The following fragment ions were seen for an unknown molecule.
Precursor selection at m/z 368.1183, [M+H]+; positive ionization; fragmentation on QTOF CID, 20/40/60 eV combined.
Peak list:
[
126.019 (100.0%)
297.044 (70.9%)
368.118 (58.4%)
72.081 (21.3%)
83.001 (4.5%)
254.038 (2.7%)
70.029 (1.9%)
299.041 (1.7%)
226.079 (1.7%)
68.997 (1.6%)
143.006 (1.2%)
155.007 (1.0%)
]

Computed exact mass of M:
367.1099
Precursor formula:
C17H20ClFN3O3+
Main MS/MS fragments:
297.044 C13H11ClFN2O3+; 126.019 C5H4NO3+; 72.081 C4H10N+
Peak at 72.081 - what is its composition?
C4H10N+
Mass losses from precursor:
C4H9N (pyrrolidine) to 297.044
MolecularFormula:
C17H19ClFN3O3
Total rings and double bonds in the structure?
9
Key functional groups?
amide; methoxy; tertiary amine; benzene ring; pyrrolidine; aryl fluoride; aryl chloride
Structure, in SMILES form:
COc1cc(C(=O)NCC(c2c(F)cccc2Cl)N2CCCC2)on1
